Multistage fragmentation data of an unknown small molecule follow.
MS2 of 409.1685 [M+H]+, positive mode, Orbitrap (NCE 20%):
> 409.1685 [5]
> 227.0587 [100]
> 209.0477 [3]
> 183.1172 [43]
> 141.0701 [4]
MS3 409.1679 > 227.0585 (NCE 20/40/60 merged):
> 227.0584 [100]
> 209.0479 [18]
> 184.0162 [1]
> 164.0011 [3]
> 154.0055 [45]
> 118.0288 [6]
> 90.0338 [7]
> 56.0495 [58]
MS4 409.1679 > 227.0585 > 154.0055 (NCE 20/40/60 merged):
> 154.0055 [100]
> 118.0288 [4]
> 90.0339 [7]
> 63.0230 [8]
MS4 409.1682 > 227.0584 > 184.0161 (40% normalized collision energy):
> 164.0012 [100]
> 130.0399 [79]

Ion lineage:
C24H26ClN2O2+ -(C14H14)-> C10H12ClN2O2+ -(C3H7NO)-> C7H5ClNO+
C24H26ClN2O2+ -(C14H14)-> C10H12ClN2O2+ -(C2H5N)-> C8H7ClNO2+
Chemical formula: C24H25ClN2O2. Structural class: Benzenoids > Naphthalenes. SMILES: c1cccc2cc(CC(C)(C)NCC(O)COc3cccc(Cl)c3C#N)ccc12.
